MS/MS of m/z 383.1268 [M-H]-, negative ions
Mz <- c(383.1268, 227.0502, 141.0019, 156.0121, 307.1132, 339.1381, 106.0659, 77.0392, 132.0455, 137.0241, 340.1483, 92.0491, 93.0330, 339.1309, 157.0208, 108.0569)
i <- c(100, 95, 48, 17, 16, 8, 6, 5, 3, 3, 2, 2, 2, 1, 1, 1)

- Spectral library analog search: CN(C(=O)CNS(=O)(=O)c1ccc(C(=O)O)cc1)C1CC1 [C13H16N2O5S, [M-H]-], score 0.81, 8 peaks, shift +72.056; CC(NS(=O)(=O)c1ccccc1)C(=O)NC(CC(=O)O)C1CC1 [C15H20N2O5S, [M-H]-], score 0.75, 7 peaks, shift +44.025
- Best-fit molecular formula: C17H24N2O6S
- What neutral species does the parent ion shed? CO2 (carbon dioxide) to 339.1381
- Which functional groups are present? carboxylic acid; amide; methoxy; sulfonamide; benzene ring
- Output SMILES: c1cc(C(=O)O)ccc1S(=O)(=O)NCC(=O)N(C)C1CCC(OC)CC1
- MS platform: Bruker timsTOF Pro 2
- CE: 20/40/60 eV combined
- CCS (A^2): 193.3
